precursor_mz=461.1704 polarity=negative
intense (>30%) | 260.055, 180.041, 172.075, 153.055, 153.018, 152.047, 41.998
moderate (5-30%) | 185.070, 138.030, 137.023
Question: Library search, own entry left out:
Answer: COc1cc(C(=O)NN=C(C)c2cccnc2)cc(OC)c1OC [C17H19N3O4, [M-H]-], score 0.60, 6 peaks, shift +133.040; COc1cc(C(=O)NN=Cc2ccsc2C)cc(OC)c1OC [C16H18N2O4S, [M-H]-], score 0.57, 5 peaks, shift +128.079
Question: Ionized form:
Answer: [M-H]-
Question: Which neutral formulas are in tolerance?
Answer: C16H32F2N4O5S2 (-1.2 ppm), C26H26N2O6 (-3.1 ppm), C27H24F2N2O3 (+4.7 ppm); 123 CHNOPSFCl formulas within 5 ppm
Question: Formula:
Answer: C26H26N2O6
Question: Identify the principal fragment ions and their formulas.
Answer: 180.041 C9H8O4-; 172.075 C11H10NO-; 153.055 C8H9O3-; 152.047 C8H8O3-; 41.998 CNO-
Question: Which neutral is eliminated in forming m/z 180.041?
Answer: C17H17N2O2
Question: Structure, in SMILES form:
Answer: COc1cc(C(=O)N(Cc2ccco2)Cc2cc3ccc(C)cc3[nH]c2=O)cc(OC)c1OC
Question: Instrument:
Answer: Orbitrap ID-X
Question: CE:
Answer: NCE 60%
